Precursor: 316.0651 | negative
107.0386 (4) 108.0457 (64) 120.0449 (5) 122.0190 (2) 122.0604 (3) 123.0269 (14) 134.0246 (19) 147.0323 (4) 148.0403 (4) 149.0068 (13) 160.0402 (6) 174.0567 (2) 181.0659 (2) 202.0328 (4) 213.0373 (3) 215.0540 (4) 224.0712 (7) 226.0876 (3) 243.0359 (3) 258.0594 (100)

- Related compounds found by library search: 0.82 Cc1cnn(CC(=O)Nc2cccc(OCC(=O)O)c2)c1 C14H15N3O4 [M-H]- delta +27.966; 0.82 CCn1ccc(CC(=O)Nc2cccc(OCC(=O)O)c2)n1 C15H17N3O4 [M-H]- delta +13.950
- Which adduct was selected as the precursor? [M-H]-
- Neutral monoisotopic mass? 317.0722
- Which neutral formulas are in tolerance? C10H14F3NO7 (+0.4 ppm), C16H15NO4S (+0.6 ppm), C8H19N3O6S2 (+2.7 ppm), C17H16FNS2 (+4.9 ppm), C9H12FN7O3S (+5.5 ppm); 56 CHNOPSFCl formulas within 10 ppm
- Identify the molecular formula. C16H15NO4S
- Note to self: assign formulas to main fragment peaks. 258.0594 C14H12NO2S-, 149.0068 C8H5OS-, 134.0246 C7H4NO2-, 123.0269 C7H7S-, 108.0457 C6H6NO-
- Any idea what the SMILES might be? O=C(O)COc1cccc(NC(=O)C2CC2c2ccsc2)c1
- MS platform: Bruker timsTOF Pro 2
- Collision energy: 40 eV
- Collision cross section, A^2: 171.6
